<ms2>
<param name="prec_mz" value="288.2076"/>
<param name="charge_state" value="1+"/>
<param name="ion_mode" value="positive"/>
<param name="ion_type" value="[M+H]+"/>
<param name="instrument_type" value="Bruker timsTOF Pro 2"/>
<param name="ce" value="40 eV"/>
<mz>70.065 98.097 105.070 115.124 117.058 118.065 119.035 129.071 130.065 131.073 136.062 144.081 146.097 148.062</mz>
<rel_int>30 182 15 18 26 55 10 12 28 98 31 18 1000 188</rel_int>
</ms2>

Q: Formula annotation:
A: C17H25N3O
Q: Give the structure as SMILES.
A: CC1CC(C(=O)NC2CCN(C)CC2)c2ccccc2N1
Q: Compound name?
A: 2-methyl-N-(1-methylpiperidin-4-yl)-1,2,3,4-tetrahydroquinoline-4-carboxamide
